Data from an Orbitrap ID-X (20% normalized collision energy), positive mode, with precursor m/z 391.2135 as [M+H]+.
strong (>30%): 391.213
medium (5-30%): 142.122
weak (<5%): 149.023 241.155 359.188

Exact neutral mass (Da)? 390.2067. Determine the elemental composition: C20H27FN4O3. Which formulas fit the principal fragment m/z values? 142.122 C8H16NO+. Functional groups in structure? amide, methoxy, tertiary amine, benzene ring, pyrrolidine, aryl fluoride. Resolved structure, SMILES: COCCN1CCCC1CNC(=O)CCc1nc(-c2ccc(C)c(F)c2)no1.
